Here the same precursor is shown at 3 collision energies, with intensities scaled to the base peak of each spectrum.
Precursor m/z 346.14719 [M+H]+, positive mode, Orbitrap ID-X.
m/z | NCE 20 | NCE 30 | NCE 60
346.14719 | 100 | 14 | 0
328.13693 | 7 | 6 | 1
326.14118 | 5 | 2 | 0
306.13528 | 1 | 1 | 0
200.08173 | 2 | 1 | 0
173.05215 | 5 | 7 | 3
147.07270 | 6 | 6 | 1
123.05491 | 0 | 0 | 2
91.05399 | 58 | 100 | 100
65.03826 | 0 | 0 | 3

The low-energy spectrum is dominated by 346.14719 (C17H18F2N5O+), the high-energy spectrum by 91.05399 (C7H7+).
Q: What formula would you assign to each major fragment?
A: 91.05399 C7H7+
Q: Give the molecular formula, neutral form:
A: C17H17F2N5O
Q: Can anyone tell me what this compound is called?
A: N-(1-benzyl-1H-pyrazol-3-yl)-1-(difluoromethyl)-3,5-dimethyl-1H-pyrazole-4-carboxamide
Q: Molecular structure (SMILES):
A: Cc1nn(C(F)F)c(C)c1C(=O)Nc1ccn(Cc2ccccc2)n1
